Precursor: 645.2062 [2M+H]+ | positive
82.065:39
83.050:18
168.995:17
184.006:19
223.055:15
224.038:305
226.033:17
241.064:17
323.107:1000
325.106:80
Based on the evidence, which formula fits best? C15H18N2O4S
Report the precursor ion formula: C30H37N4O8S2+
Note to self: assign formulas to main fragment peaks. 224.038 C10H10NO3S+; 82.065 C5H8N+
Inferred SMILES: C=CCNS(=O)(=O)c1cccc(C(=O)N2C3COCC2C3)c1
Which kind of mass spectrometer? Bruker timsTOF Pro 2
Collision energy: 40 eV
Collision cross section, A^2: 238.2
